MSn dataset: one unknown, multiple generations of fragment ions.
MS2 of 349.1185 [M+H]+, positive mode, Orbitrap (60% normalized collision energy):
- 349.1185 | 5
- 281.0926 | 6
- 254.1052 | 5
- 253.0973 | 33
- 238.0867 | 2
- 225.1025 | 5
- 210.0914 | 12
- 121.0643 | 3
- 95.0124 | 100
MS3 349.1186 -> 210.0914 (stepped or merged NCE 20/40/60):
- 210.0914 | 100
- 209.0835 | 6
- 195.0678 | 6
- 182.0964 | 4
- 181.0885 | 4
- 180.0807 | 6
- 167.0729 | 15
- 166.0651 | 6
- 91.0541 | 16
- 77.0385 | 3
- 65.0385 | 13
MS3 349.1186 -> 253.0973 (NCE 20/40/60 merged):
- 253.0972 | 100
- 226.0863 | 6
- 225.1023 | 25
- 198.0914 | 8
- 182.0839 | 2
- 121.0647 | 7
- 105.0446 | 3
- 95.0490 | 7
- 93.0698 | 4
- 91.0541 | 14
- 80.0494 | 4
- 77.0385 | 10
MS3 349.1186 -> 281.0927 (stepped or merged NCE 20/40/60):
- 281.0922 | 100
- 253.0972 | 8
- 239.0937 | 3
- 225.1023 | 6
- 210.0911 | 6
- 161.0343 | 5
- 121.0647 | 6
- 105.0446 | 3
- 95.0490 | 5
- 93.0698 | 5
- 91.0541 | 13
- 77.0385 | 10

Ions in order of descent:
C20H17N2O4+ -(C6H5NO3)-> C14H12NO+
C20H17N2O4+ -(C5H4O2)-> C15H13N2O2+
C20H17N2O4+ -(C4H4O)-> C16H13N2O3+
{"formula": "C20H16N2O4", "name": "N-[3-(5,7-dimethyl-1,3-benzoxazol-2-yl)-4-hydroxyphenyl]-2-furamide", "smiles": "Cc1cc(C)c2oc(-c3cc(NC(=O)c4ccco4)ccc3O)nc2c1"}
